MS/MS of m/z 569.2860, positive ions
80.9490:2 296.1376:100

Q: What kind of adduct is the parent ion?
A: [2M+Na]+
Q: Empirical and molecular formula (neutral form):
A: C15H19N3O2
Q: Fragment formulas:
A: 296.1376 C15H19N3NaO2+
Q: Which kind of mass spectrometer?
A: Bruker timsTOF Pro 2
Q: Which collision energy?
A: 20/40/60 eV combined
Q: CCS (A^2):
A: 238.6
